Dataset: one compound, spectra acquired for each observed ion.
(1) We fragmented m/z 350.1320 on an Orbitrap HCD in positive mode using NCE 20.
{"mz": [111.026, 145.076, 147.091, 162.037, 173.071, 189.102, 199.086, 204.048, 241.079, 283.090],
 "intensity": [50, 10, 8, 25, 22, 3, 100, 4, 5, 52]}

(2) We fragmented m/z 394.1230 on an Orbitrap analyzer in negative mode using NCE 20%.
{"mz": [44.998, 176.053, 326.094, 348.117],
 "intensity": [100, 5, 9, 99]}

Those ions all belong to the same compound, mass 349.1247 from 350.1320 as [M+H]+; 349.1248 from 394.1230 as [M+HCOO]-.
Question: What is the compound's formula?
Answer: C20H19N3OS
Question: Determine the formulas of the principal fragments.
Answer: from the [M+HCOO]- precursor, 348.117 C20H18N3OS-
Question: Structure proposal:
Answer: c1cc(C(CC(=O)Nc2ccc3c(ccn3C)c2)n2cccc2)cs1
